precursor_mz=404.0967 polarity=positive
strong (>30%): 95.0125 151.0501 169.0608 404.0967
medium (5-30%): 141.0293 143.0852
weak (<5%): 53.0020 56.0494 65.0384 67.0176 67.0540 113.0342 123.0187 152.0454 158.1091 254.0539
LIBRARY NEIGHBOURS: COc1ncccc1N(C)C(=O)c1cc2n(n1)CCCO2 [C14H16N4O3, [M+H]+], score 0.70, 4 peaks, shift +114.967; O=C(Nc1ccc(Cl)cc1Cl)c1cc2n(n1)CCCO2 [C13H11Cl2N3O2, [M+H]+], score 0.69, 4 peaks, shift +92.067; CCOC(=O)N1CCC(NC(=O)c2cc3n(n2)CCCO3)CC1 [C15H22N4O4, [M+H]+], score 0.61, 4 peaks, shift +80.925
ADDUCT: [M+H]+
FORMULA: C19H22BrN3O2
SMILES: CCn1nc(C(=O)N2CCC(C)(c3ccc(Br)cc3)CC2)ccc1=O
INSTRUMENT: Orbitrap ID-X
COLLISION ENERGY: NCE 20/45/60 merged
